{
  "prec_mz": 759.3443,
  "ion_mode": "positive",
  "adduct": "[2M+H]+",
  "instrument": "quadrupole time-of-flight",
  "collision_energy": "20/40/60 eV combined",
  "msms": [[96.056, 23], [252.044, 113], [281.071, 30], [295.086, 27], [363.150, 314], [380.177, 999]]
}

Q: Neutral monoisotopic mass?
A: 379.1678
Q: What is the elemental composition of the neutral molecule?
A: C17H25N5O3S
Q: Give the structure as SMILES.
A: CC1CCCN(S(=O)(=O)c2ccc(OCc3ncnn3C)cc2)C1CN
